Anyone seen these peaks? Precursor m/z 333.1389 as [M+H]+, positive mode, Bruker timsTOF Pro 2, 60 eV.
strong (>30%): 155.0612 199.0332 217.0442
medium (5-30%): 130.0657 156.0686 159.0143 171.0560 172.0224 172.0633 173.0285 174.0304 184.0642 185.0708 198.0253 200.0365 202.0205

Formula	C16H20N4O2S
Name	(2S)-N,N-dimethyl-2-({[2-(5-methylthiophen-3-yl)pyridin-3-yl]carbamoyl}amino)propanamide
Smiles	Cc1cc(-c2ncccc2NC(=O)NC(C)C(=O)N(C)C)cs1
